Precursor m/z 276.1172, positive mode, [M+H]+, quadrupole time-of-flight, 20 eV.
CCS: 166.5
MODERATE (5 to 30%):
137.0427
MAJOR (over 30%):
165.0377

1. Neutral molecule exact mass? 275.1092
2. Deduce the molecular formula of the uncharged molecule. C14H17N3OS
3. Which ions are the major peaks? 165.0377 C9H9OS+, 137.0427 C8H9S+
4. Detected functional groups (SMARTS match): amide, thioether, benzene ring, pyrazole
5. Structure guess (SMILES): CSc1ccc(C)c(C(=O)Nc2[nH]nc(C)c2C)c1
